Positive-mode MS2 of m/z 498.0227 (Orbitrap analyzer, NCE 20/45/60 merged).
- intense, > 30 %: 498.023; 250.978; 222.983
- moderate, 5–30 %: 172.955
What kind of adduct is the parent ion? [M+H]+
Formula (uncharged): C19H17Cl2N5O3S2
Elucidated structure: CS(=O)(=O)N1CCC(c2nnc3sc(-c4ccc(-c5ccc(Cl)cc5Cl)o4)nn23)CC1
